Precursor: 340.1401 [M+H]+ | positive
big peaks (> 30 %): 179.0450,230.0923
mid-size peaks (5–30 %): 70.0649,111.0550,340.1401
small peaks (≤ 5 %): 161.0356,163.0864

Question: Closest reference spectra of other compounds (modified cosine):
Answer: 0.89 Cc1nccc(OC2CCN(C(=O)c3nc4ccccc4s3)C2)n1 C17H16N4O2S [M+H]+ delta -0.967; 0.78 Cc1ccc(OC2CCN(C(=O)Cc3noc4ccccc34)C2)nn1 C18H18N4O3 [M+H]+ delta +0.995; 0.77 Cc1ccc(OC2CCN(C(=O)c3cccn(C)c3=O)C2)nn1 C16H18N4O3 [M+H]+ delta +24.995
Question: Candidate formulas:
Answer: C15H19F2N5S (-0.3 ppm), C17H17N5O3 (-0.9 ppm), C16H25Cl2F2N (-1.1 ppm); 24 CHNOPSFCl formulas within 5 ppm
Question: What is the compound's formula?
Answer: C17H17N5O3
Question: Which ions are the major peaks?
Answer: 230.0923 C12H12N3O2+, 111.0550 C5H7N2O+, 70.0649 C4H8N+
Question: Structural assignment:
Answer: C1CN(C(=O)c2cc(-c3ccco3)[nH]n2)CC1Oc1ccnc(C)n1
Question: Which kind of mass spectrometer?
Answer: Orbitrap ID-X
Question: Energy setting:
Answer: NCE 20
